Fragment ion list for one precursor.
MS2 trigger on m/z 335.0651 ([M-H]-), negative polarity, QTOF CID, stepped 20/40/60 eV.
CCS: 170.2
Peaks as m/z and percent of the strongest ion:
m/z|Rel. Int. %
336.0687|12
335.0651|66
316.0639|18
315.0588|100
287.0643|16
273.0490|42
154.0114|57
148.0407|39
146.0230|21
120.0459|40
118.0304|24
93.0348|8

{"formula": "C16H11F3N2O3", "smiles": "O=C(CN1C(=O)COc2ccccc21)Nc1ccc(F)c(F)c1F"}
